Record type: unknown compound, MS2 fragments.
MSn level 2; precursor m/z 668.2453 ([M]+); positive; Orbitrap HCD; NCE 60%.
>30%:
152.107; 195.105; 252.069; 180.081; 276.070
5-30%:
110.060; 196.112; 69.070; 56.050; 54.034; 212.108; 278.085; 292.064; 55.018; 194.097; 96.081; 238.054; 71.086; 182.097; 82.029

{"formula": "C34H42N3O7S2+", "groups": "amide; aniline nitrogen; sulfonic acid; benzene ring; alkyne", "name": "Cy3-YNE", "smiles": "C#CCNC(=O)CCCCC[N+]1=C(C=CC=C2N(CC)c3ccc(S(=O)(=O)O)cc3C2(C)C)C(C)(C)c2cc(S(=O)(=O)O)ccc21"}
